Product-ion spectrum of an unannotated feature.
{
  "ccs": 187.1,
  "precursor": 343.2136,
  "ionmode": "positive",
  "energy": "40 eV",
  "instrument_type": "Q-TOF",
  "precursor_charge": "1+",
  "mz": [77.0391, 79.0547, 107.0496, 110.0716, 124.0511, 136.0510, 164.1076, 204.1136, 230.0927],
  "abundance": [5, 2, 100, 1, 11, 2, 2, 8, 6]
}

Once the [M+H]+ adduct is accounted for, M = 343.2136 - 1.0073 = 342.2063 Da.
Accurate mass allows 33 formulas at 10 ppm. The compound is C19H26N4O2 (+2.2 ppm, 9 rings plus double bonds).
Peak-by-peak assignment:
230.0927 C12H12N3O2+, loss of C7H15N
204.1136 C11H14N3O+, loss of C8H13NO
124.0511 C5H6N3O+, loss of C14H21NO
107.0496 C7H7O+, loss of C12H20N4O
77.0391 C6H5+, loss of C13H22N4O2; phenyl
Pretty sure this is Cc1cc(NC(=O)N(Cc2cccc(O)c2)C2CC2)n(C(C)(C)C)n1 - formula checks out as C19H26N4O2.
